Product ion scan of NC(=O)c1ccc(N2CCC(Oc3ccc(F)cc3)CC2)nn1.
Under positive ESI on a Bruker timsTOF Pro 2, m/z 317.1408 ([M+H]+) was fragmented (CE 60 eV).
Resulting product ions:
#Product m/z,Height
79.0297,596
84.0817,216
93.0453,331
105.0451,224
108.0561,187
120.0561,1000
132.0562,225
134.0720,356
148.0511,261
150.0670,254
151.0627,962
163.0624,665
165.0775,520
177.0775,520
191.0939,330
205.1090,246
